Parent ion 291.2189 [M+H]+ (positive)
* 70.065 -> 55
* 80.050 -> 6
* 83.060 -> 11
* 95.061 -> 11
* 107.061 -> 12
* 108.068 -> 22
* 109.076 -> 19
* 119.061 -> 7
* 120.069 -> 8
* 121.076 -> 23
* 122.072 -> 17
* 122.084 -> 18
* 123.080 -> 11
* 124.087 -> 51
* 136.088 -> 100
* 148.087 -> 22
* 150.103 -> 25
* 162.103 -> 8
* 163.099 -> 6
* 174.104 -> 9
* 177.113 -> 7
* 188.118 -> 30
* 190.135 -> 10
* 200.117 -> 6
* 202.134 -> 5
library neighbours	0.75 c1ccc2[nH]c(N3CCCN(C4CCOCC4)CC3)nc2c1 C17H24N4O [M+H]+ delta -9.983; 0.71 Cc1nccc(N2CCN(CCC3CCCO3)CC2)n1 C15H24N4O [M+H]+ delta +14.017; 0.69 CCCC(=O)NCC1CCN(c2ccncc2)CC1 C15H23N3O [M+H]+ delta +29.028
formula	C16H26N4O
smiles	Cc1cc(N2CC(N(C)C)C3(CCOCC3)C2)nc(C)n1
name	2-(2,6-dimethylpyrimidin-4-yl)-N,N-dimethyl-8-oxa-2-azaspiro[4.5]decan-4-amine
instrument	Bruker timsTOF Pro 2
collision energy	60 eV
ccs	175.9
